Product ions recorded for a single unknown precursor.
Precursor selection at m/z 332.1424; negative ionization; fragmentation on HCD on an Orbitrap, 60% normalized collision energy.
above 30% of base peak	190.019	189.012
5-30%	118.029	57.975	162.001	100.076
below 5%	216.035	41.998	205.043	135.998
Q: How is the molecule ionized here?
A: [M-H]-
Q: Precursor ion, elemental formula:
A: C17H22N3O2S-
Q: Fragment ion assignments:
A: 216.035 C11H8N2OS-, 190.019 C9H6N2OS-, 189.012 C9H5N2OS-, 100.076 C5H10NO-, 41.998 CNO-
Q: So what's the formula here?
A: C17H23N3O2S
Q: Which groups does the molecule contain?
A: amide; methoxy; thioether; benzene ring; imidazole
Q: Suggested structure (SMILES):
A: COc1ccc(-c2cnc(SCCNC(=O)C(C)(C)C)[nH]2)cc1
